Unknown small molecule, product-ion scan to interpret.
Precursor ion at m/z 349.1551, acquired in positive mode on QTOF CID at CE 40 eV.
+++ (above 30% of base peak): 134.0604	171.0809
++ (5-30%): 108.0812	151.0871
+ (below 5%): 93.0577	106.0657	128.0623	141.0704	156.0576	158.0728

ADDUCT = [M+H]+
PRECURSOR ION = C21H21N2O3+
FRAGMENTS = 171.0809 C12H11O+; 134.0604 C8H8NO+; 108.0812 C7H10N+
FORMULA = C21H20N2O3
RDBE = 13
GROUPS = amide; methoxy; benzene ring
SMILES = COc1ccc2cccc(CC(=O)Nc3ccc(C(N)=O)c(C)c3)c2c1
